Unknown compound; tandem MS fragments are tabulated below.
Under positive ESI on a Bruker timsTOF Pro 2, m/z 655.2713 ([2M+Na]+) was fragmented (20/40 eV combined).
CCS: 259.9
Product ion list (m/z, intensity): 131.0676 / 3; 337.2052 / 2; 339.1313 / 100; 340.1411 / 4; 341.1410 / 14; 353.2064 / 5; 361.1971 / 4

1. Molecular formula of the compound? C15H19F3N2O2
2. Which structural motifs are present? amide; methoxy; pyridine; piperidine; trifluoromethyl
3. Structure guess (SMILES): COCC1(C)CCN(C(=O)c2ccc(C(F)(F)F)nc2)CC1
